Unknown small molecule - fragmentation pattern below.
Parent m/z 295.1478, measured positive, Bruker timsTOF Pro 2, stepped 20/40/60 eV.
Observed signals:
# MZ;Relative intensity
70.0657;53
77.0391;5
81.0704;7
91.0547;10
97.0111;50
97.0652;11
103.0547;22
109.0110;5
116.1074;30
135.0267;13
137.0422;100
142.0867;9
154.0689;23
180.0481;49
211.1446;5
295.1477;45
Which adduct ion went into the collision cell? [M+H]+
Assigned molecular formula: C15H22N2O2S
Substructures: urea; pyrrolidine; thiophene
Canonical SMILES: O=C(NCCC1CCCO1)N1CCCC1c1cccs1
